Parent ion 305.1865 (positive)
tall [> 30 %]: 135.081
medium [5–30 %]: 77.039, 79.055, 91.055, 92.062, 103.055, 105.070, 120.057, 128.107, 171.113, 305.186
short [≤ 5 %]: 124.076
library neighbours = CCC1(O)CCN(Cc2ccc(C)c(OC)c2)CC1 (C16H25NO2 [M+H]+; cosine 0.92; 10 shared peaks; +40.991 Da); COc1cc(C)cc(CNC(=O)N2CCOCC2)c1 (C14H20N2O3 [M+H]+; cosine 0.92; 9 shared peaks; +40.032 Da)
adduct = [M+H]+
formula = C17H24N2O3
fragments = 171.113 C8H15N2O2+, 135.081 C9H11O+, 128.107 C7H14NO+, 120.057 C8H8O+, 105.070 C8H9+, 103.055 C8H7+, 91.055 C7H7+, 77.039 C6H5+
rdbe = 7
smiles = C1(C2COCCN2C(=O)NCc2ccc(C)c(OC)c2)CC1
instrument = Bruker timsTOF Pro 2
collision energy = stepped 20/40/60 eV
ccs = 175.9
